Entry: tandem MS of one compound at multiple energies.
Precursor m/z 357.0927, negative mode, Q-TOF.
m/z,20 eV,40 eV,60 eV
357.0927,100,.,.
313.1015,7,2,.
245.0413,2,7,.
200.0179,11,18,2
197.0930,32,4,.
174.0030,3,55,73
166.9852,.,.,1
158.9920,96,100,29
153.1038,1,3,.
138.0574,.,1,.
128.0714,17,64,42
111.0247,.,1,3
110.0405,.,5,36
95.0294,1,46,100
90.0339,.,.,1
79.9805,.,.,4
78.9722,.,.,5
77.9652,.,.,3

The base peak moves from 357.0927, C15H18FN2O5S-, at the lowest energy to 95.0294, C6H4F-, at the highest.
Adduct: [M-H]-
Fragments: 197.0930 C9H13N2O3-; 174.0030 C6H5FNO2S-; 158.9920 C6H4FO2S-; 128.0714 C6H10NO2-; 95.0294 C6H4F-
Formula: C15H19FN2O5S
Smiles: c1cc(F)ccc1S(=O)(=O)NC(C)C(=O)NC1(C(=O)O)CCCC1
